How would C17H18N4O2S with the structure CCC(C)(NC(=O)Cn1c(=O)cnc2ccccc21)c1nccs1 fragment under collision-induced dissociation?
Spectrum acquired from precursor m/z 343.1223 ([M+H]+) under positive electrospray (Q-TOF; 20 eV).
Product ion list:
131.061|0.02 <C8H7N2+>
140.054|1.00 <C7H10NS+>
157.080|0.06 <C7H13N2S+>
159.056|0.07 <C9H7N2O+>
187.051|0.62 <C10H7N2O2+>
343.123|0.19 <C17H19N4O2S+>
